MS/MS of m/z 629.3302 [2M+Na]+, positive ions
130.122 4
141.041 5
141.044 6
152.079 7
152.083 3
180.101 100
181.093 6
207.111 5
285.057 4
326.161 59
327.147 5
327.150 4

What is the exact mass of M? 303.1695
Molecular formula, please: C15H21N5O2
Exercise: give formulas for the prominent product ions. 130.122 C7H16NO+
Substructures: ester; methoxy; secondary amine; benzene ring
Resolved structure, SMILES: COC(=O)C(NCc1nnnn1-c1ccccc1)C(C)(C)C
Instrument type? Bruker timsTOF Pro 2
Energy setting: 60 eV
CCS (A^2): 246.5
